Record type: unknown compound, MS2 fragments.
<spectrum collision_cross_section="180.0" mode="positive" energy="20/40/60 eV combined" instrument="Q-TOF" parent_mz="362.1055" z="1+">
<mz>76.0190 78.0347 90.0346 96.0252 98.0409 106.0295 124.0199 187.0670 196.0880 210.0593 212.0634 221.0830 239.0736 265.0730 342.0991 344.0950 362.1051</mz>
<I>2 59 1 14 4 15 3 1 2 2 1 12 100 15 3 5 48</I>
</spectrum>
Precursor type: [M+H]+. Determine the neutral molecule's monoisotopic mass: 361.0975. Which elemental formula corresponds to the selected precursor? C19H13FN5O2+. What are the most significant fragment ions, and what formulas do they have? 344.0950 C19H11FN5O+, 265.0730 C14H9N4O2+, 239.0736 C13H8FN4+, 98.0409 C5H5FN+, 96.0252 C5H3FN+. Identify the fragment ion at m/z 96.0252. C5H3FN+. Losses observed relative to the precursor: H2O (water) to 344.0950. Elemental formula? C19H12FN5O2. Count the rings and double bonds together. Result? 16. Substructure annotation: amide, benzene ring, pyridine, aryl fluoride. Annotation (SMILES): O=C(Nc1ccccc1-c1noc(-c2ncccc2F)n1)c1ccccn1.
